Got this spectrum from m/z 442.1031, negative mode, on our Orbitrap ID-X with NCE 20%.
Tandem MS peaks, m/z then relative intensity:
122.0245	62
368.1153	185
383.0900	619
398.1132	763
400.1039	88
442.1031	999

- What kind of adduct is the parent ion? [M-H]-
- Candidate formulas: C12H25F3N3O7PS (+0.2 ppm), C24H17N3O6 (-3.1 ppm), C12H23F2NO14 (+3.9 ppm); 142 CHNOPSFCl formulas within 5 ppm
- Which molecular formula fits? C24H17N3O6
- State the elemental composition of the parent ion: C24H16N3O6-
- Annotated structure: COc1ccc2nc(C=Cc3cccc([N+](=O)[O-])c3)n(-c3ccc(C(=O)O)cc3)c(=O)c2c1
- Name: QNZ46
